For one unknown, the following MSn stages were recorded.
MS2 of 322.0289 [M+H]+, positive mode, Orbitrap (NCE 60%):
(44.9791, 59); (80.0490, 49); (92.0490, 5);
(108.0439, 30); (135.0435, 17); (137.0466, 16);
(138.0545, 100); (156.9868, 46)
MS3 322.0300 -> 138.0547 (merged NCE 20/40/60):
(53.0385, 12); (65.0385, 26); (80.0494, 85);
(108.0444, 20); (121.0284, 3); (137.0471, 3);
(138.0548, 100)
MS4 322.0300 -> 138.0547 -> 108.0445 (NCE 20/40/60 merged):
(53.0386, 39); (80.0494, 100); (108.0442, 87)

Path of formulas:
C15H13ClNO3S+ -(C8H5ClOS)-> C7H8NO2+ -(CH2O)-> C6H6NO+
formula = C15H12ClNO3S
smiles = O=C(CSc1ccc(Cl)cc1)Nc1ccc2c(c1)OCO2
